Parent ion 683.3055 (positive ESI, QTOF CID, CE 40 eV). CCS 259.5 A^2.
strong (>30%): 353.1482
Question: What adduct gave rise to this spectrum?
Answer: [2M+Na]+
Question: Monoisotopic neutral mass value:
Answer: 330.1580
Question: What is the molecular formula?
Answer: C18H22N2O4
Question: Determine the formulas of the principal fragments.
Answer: 353.1482 C18H22N2NaO4+
Question: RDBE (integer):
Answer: 9
